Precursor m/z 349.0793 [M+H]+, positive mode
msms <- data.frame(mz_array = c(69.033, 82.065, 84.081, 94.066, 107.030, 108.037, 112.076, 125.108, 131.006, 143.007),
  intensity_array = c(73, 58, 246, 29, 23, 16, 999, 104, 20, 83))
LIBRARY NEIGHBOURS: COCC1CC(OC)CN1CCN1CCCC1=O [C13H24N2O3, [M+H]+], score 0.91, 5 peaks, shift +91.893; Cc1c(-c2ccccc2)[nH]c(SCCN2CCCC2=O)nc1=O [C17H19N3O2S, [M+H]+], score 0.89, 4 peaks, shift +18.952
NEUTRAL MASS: 348.0711
FORMULA: C14H18ClFN2O3S
FRAGMENTS: 125.108 C7H13N2+, 112.076 C6H10NO+, 84.081 C5H10N+, 82.065 C5H8N+, 69.033 C4H5O+
GROUPS: lactam, sulfonamide, benzene ring, aryl fluoride, aryl chloride
SMILES: Cc1cc(S(=O)(=O)N(C)CCN2CCCC2=O)c(Cl)cc1F
INSTRUMENT: Bruker timsTOF Pro 2
COLLISION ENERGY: 60 eV
CCS: 171.8
